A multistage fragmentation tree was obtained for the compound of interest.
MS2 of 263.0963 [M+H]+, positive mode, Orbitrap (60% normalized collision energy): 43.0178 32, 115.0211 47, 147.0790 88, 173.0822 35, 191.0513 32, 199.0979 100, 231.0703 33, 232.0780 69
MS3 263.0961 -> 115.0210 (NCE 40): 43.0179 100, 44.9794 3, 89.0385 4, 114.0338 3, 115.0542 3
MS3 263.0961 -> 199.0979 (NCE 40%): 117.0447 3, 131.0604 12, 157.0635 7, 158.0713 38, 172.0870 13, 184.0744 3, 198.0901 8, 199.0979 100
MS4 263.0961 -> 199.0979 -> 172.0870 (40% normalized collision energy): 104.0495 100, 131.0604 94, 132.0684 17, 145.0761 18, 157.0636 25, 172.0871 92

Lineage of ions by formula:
C12H15N4OS+ -(C7H8N4)-> C5H7OS+
C12H15N4OS+ -(CH4OS)-> C11H11N4+ -(CHN)-> C10H10N3+
Composition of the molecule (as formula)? C12H14N4OS. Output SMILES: CC1=C(CCO)SC2=Nc3nc(C)ncc3CN21. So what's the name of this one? Thiochrome.
